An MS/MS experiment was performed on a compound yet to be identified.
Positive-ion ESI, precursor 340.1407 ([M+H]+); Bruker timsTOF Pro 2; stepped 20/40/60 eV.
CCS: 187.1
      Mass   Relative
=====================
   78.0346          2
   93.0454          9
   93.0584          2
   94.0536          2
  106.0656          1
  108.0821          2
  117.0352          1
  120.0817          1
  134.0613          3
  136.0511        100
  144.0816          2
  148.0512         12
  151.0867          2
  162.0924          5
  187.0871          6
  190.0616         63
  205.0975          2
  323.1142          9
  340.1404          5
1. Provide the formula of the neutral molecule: C17H17N5O3
2. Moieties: amide; benzene ring; pyridine
3. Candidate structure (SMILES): Cc1cc(C(N)=O)ccc1NC(=O)CCn1nc2ccccn2c1=O
